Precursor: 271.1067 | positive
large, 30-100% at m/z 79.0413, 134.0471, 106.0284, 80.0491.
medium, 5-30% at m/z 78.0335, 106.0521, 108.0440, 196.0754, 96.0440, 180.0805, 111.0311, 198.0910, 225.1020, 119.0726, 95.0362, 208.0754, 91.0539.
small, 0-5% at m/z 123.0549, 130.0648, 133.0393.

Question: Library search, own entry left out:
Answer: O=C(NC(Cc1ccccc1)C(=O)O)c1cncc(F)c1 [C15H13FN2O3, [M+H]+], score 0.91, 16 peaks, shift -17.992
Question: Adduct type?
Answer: [M+H]+
Question: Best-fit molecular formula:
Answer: C15H14N2O3
Question: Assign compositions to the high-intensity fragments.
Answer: 134.0471 C7H6N2O+, 106.0284 C6H4NO+, 80.0491 C5H6N+, 79.0413 C5H5N+, 78.0335 C5H4N+
Question: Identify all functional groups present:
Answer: carboxylic acid, amide, benzene ring, pyridine
Question: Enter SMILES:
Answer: O=C(NC(Cc1ccccc1)C(=O)O)c1cccnc1
Question: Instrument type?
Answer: Orbitrap ID-X
Question: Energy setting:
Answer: NCE 60
